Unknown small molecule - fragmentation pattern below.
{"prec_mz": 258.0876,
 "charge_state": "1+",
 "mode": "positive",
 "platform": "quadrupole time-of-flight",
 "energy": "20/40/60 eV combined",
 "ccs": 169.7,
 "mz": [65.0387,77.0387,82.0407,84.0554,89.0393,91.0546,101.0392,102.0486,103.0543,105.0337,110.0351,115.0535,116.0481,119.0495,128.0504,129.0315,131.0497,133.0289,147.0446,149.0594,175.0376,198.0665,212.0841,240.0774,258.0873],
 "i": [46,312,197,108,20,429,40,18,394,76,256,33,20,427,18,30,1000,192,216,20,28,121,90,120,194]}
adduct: [M+H]+
precursor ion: C13H12N3O3+
formula: C13H11N3O3
smiles: O=C1OC(C(=O)Nc2cn[nH]c2)Cc2ccccc21
